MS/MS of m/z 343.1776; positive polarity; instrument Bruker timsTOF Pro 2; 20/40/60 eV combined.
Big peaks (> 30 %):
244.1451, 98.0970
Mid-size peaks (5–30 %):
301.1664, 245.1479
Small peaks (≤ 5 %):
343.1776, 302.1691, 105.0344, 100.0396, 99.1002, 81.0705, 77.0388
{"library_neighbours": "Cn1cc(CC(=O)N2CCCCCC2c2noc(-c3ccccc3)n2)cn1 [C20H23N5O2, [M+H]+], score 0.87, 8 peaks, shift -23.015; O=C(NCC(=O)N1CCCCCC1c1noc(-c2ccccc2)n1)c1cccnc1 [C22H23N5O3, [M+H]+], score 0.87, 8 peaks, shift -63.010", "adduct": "[M+H]+", "candidate_formulas": "C13H25F3N4OS (+0.6 ppm), C18H22N4O3 (+3.3 ppm), C16H24F2N4S (+3.9 ppm), C13H23ClN8O (+5.8 ppm), C13H28F2N4S2 (-5.9 ppm); 47 CHNOPSFCl formulas within 10 ppm", "formula": "C18H22N4O3", "neutral_losses": "C2H2O (ketene) to 301.1664", "smiles": "C1(c2noc(-c3ccccc3)n2)CCCCCN1C(=O)CNC(C)=O"}
